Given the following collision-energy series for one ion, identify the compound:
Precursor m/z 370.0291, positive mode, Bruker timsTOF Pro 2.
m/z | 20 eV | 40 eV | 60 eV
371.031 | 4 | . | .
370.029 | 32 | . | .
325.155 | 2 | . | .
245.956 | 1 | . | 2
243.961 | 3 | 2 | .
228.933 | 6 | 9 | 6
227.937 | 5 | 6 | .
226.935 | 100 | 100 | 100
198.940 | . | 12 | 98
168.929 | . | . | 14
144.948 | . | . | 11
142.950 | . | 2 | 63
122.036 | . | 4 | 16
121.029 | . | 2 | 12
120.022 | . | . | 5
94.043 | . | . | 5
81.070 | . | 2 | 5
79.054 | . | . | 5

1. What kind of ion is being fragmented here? [M+H]+
2. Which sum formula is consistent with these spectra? C15H16BrNO5
3. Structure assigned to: 4-(6-bromo-1,3-dioxaindane-5-amido)cyclohexane-1-carboxylic acid
4. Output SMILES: O=C(NC1CCC(C(=O)O)CC1)c1cc2c(cc1Br)OCO2
